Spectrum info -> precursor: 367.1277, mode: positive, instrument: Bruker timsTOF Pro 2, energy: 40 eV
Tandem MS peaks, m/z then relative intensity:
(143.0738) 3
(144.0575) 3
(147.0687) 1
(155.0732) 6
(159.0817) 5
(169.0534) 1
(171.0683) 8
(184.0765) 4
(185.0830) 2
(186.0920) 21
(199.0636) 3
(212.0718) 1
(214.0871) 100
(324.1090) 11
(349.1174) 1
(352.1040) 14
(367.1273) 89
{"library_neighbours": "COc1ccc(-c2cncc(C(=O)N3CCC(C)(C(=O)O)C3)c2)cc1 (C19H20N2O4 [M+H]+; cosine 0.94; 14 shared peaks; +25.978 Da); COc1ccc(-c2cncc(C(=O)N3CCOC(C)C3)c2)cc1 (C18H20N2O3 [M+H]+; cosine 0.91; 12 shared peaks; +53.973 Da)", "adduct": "[M+H]+", "neutral_mass": "366.1191", "candidate_formulas": "C21H19FN2OS (+0.6 ppm), C18H17F3N2O3 (+3.5 ppm), C13H16ClFN10 (-7.6 ppm), C10H16F6N6O2 (-9.5 ppm); 117 CHNOPSFCl formulas within 10 ppm", "formula": "C18H17F3N2O3", "fragments": "352.1040 C17H15F3N2O3+; 324.1090 C16H15F3N2O2+; 171.0683 C11H9NO+; 155.0732 C11H9N+", "smiles": "COc1ccc(-c2cncc(C(=O)N3CCC(O)(C(F)(F)F)C3)c2)cc1", "name": "1-[5-(4-methoxyphenyl)pyridine-3-carbonyl]-3-(trifluoromethyl)pyrrolidin-3-ol"}
